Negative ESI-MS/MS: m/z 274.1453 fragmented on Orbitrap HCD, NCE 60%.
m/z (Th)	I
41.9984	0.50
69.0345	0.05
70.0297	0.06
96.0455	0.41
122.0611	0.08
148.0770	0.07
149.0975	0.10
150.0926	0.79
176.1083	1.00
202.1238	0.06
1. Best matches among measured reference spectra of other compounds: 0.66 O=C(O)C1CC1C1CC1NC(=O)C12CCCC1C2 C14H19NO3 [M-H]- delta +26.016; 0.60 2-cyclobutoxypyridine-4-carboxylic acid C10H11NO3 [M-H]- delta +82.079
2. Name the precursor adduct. [M-H]-
3. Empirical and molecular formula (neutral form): C16H21NO3
4. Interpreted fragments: 176.1083 C11H14NO-, 150.0926 C9H12NO-, 41.9984 CNO-
5. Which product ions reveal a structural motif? 41.9984 = cyanate
6. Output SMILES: O=C(O)C1CC=CC(NC(=O)C2CC3C=CC2CC3)C1
7. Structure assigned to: (1RS,5SR)-5-[(1RS&,2RS&,4RS&)-bicyclo[2.2.2]oct-5-ene-2-amido]cyclohex-3-ene-1-carboxylic acid
